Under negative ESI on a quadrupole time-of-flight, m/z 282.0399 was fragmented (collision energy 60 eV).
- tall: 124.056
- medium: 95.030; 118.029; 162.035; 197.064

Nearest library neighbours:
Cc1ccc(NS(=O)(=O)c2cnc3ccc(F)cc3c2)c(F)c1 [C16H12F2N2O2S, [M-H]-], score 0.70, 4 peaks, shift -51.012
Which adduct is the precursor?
[M-H]-
From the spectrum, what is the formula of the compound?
C13H11F2NO2S
Label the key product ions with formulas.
124.056 C7H7FN-; 95.030 C6H4F-
Annotated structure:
Cc1cccc(F)c1NS(=O)(=O)c1ccccc1F
